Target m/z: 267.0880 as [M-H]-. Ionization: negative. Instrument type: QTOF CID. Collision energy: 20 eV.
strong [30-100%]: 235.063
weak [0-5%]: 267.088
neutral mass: 268.0960
formula: C14H12N4O2
precursor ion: C14H11N4O2-
smiles: COC(=O)Nc1c(-c2ccccc2)nc2ncccn12
